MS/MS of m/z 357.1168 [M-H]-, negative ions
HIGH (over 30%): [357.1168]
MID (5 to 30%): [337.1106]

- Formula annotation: C18H16F2N4O2
- What's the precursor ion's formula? C18H15F2N4O2-
- Characteristic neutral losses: FH (hydrogen fluoride) to 337.1106
- What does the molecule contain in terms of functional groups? amide; benzene ring; pyridine; imidazole
- Any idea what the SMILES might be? Cn1c(=O)[nH]c2ncc(-c3cccc(C(=O)NC4(C(F)F)CC4)c3)cc21
- Instrument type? Orbitrap ID-X
- Which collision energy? NCE 20%
